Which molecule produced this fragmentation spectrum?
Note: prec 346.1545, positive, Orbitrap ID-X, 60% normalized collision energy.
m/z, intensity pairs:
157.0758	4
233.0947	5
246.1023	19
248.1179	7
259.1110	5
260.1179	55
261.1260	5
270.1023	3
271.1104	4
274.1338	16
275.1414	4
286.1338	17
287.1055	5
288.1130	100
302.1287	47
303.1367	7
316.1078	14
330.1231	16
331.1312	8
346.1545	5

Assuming [M+H]+, what neutral mass results? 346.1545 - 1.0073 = 345.1472 Da.
30 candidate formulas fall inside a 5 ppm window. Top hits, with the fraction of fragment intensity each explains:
C11H17F2N9O2 -0.3 ppm, 99%
C13H20F5N3O2 -1.0 ppm, 97%
C21H19N3O2 -1.5 ppm, 100%
C12H21FN7O2P -1.8 ppm, 99%
C10H24FN5O5S -2.9 ppm, 99%
Best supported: C21H19N3O2, mass error -1.5 ppm, RDBE 14.
Working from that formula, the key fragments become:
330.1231 C20H16N3O2+, loss of CH4
316.1078 C19H14N3O2+, loss of C2H6
302.1287 C19H16N3O+, loss of C2H4O
288.1130 C18H14N3O+, loss of C3H6O
286.1338 C19H16N3+, loss of C2H4O2
274.1338 C18H16N3+, loss of C3H4O2
260.1179 C17H14N3+, loss of C4H6O2
Product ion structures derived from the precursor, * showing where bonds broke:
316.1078 *c1c(-c2ccccc2)nc(N)c(C#N)c1-c1ccc(O)c(OC)c1
288.1130 *c1cc(-c2c(*)c(-c3ccccc3)nc(N)c2C#N)ccc1O
Output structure CCc1c(-c2ccccc2)nc(N)c(C#N)c1-c1ccc(O)c(OC)c1, formula C21H19N3O2.
